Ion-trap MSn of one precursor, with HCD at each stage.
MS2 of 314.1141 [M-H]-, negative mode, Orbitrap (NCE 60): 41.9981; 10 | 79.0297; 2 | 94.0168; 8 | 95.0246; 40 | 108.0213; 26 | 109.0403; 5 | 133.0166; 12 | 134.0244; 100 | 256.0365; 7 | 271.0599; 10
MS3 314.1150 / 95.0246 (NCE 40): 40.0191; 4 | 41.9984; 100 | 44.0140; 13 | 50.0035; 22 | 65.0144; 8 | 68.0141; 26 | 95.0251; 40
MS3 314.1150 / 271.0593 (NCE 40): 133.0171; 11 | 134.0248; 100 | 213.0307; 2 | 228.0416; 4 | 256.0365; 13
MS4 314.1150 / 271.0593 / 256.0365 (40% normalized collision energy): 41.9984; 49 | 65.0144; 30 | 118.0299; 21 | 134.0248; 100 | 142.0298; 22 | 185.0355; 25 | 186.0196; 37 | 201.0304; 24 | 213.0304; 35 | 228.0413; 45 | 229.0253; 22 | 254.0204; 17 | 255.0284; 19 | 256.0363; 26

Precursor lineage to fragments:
C16H16N3O4-, minus C12H13NO3 gives C4H3N2O-
C16H16N3O4-, minus C3H7 gives C13H9N3O4-, minus CH3 gives C12H6N3O4-
Top-ranked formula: C16H17N3O4. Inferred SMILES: n1cc(C(=O)NC2CCOc3ccc(OC)cc32)cnc1OC.
